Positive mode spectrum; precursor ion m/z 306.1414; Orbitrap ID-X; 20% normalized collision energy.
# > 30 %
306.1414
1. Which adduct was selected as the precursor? [M+H]+
2. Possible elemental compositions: C8H19ClF3N7 (-0.4 ppm), C16H17F2N3O (+0.5 ppm), C14H22F2NO2P (-4.9 ppm); 13 CHNOPSFCl formulas within 5 ppm
3. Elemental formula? C16H17F2N3O
4. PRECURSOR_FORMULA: C16H18F2N3O+
